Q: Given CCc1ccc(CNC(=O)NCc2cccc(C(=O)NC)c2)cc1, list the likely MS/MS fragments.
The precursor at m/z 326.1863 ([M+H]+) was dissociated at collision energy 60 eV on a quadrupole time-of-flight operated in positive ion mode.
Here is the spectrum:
77.039 15 = C6H5+
79.055 7 = C6H7+
91.055 75 = C7H7+
93.070 4 = C7H9+
103.049 4
103.055 9 = C8H7+
104.062 26 = C8H8+
105.035 3 = C7H5O+
117.070 26 = C9H9+
119.086 100 = C9H11+
132.045 2 = C8H6NO+
178.078 3
194.098 3
206.070 2
Collision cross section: 178.4
